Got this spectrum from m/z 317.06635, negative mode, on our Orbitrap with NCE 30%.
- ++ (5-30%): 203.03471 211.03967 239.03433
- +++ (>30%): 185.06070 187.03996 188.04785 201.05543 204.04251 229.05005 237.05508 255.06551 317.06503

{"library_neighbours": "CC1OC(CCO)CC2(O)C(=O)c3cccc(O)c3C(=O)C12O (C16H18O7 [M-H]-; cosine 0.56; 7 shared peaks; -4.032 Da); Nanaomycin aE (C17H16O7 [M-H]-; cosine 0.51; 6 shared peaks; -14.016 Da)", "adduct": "[M-H]-", "formula": "C16H14O7", "fragments": "255.06551 C15H11O4-, 237.05508 C15H9O3-, 229.05005 C13H9O4-, 201.05543 C12H9O3-, 187.03996 C11H7O3-", "np_class": "Polyketides; Naphthalenes; Naphthoquinones", "smiles": "CC1OC(CC(=O)O)CC23OC12C(=O)c1c(O)cccc1C3=O", "name": "Nanaomycin E", "main_genus": "Streptomyces"}
